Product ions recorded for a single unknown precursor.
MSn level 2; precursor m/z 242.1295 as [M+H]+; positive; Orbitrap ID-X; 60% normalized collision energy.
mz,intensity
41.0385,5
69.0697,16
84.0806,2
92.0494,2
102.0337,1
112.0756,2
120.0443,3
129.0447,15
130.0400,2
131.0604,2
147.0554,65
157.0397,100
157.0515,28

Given [M+H]+, one obtains M = 242.1295 - 1.0073 = 241.1222 Da.
Candidates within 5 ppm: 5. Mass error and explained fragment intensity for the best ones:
C6H17ClFN7 +1.8 ppm, 51%
C11H16FN3O2 -1.8 ppm, 13%
C14H15N3O +3.0 ppm, 88%
Alternative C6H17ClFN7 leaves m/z 112.0756 unexplained; C14H15N3O annotates it as C6H10NO+.
The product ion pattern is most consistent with C14H15N3O (mass error +3.0 ppm, RDBE 9).
Explaining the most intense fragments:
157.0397 C9H5N2O+, loss of piperidine (C5H11N)
129.0447 C8H5N2+, loss of C6H11NO
69.0697 C5H9+, loss of C9H7N3O
41.0385 C3H5+, loss of C11H11N3O
Fragment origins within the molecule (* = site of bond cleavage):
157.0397 *C(=O)c1ccc2nccnc2c1
129.0447 *c1ccc2nccnc2c1
69.0697 *CCCCC*
The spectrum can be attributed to Ampalex, C14H15N3O, O=C(c1ccc2nccnc2c1)N1CCCCC1.
State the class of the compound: Piperidines / N-acylpiperidines
